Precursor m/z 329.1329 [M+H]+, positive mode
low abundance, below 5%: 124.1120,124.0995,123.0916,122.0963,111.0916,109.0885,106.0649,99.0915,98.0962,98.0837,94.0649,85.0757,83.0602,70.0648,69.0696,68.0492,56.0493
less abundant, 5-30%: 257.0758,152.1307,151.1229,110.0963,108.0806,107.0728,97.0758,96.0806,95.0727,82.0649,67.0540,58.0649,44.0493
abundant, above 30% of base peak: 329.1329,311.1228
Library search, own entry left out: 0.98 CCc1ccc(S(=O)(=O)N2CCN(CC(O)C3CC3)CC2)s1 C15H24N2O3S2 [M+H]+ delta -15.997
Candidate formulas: C15H21FN2O3S (-0.2 ppm), C13H15F3N6O (-1.0 ppm), C17H25ClO2S (-2.3 ppm), C12H22F2N2O4S (-3.7 ppm), C8H18F2N8O2S (+4.5 ppm); 28 CHNOPSFCl formulas within 5 ppm
Formula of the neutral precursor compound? C15H21FN2O3S
SMILES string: O=S(=O)(c1cccc(F)c1)N1CCN(CC(O)C2CC2)CC1
MS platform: Orbitrap ID-X
Energy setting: NCE 20/30/60 merged
